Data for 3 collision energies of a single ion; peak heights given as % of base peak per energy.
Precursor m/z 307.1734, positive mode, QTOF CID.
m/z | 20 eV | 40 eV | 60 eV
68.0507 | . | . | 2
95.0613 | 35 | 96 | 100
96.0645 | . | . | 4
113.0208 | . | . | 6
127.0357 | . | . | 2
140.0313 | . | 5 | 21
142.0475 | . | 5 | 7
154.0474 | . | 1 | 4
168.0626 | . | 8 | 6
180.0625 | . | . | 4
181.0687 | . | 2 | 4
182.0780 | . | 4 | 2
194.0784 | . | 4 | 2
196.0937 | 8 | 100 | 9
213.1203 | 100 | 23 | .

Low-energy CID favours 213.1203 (C11H15F2N2+), whereas high-energy CID favours 95.0613 (C5H7N2+).
{"adduct": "[M+H]+", "formula": "C16H20F2N4", "smiles": "Cc1n[nH]cc1CNCC1CCN(c2ccc(F)c(F)c2)C1", "name": "{[1-(3,4-difluorophenyl)pyrrolidin-3-yl]methyl}[(3-methyl-1H-pyrazol-4-yl)methyl]amine"}
